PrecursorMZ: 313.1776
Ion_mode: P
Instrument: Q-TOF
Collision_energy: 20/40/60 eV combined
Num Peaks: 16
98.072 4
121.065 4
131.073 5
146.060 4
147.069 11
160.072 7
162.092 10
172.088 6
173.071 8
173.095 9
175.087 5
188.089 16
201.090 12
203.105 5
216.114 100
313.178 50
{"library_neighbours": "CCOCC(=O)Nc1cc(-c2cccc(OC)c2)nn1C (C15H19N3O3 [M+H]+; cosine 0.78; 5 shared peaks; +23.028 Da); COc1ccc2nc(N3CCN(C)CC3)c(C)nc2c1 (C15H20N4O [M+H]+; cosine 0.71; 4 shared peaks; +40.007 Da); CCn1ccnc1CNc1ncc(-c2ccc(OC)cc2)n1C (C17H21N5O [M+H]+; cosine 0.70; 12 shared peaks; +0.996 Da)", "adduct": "[M+H]+", "formula": "C16H20N6O", "smiles": "CCn1ncnc1CNc1ncc(-c2ccc(OC)cc2)n1C"}
